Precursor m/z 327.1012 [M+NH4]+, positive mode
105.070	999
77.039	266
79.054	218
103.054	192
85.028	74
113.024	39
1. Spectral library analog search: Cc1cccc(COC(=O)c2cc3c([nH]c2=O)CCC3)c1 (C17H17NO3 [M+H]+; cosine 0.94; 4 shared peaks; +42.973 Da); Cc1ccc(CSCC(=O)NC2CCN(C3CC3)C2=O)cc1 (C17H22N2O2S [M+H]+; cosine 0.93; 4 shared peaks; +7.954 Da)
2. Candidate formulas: C14H15NO5S (+0.9 ppm), C8H13F5N3O2P (+2.7 ppm), C7H18ClF2N5S2 (+4.4 ppm), C8H15ClF3N3O4 (-9.5 ppm); 60 CHNOPSFCl formulas within 10 ppm
3. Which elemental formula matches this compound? C14H15NO5S
4. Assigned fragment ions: 113.024 C5H5O3+, 105.070 C8H9+, 103.054 C8H7+, 85.028 C4H5O2+, 79.054 C6H7+, 77.039 C6H5+
5. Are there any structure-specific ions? 77.039 = phenyl
6. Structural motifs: ester, methoxy, sulfonamide, benzene ring, furan
7. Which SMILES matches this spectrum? COC(=O)c1ccc(S(=O)(=O)NCc2ccccc2C)o1
8. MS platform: Bruker timsTOF Pro 2
9. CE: 60 eV
10. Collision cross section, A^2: 167.2
